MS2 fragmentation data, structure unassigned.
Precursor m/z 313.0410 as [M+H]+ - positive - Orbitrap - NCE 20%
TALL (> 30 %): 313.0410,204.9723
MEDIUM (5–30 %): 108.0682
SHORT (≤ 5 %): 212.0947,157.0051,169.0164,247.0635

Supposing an [M+H]+ ion, M works out to 313.0410 - 1.0073 = 312.0337 Da.
There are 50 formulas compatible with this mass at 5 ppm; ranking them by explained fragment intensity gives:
C13H13ClN2O3S +0.6 ppm, 100%
C12H13N2O4PS +1.2 ppm, 95%
C8H10F2N4O5S -0.9 ppm, 91%
C7H8F3N6O3P -3.3 ppm, 91%
C8H8ClF3N6O2 -3.9 ppm, 91%
We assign C13H13ClN2O3S, which fits the MS/MS peaks best (+0.6 ppm; RDBE = 8).
Fragment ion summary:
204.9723 C7H6ClO3S+, loss of C6H8N2
108.0682 C6H8N2+, loss of C7H6ClO3S
Annotated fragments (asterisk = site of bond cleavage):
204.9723 *S(=O)(=O)c1ccc(Cl)c(OC)c1
108.0682 *Nc1cccc(C)n1
We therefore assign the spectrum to COc1cc(S(=O)(=O)Nc2cccc(C)n2)ccc1Cl, a compound of formula C13H13ClN2O3S.
